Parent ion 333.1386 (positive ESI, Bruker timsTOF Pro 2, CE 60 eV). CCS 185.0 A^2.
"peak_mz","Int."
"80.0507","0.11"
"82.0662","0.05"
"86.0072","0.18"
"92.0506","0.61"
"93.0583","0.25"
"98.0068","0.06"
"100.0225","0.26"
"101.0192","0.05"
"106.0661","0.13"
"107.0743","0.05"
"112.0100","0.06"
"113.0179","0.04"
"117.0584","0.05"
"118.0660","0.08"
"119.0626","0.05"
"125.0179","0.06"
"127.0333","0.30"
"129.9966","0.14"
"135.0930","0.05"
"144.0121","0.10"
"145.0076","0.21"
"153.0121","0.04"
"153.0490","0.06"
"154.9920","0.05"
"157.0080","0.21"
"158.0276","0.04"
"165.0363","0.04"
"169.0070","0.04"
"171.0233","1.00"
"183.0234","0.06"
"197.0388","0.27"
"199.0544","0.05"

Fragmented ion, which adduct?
[M+H]+
What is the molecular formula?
C16H20N4O2S
Translate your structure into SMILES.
C1CN(c2ncc(C(=O)OCC)s2)CCN1Cc1ccccn1
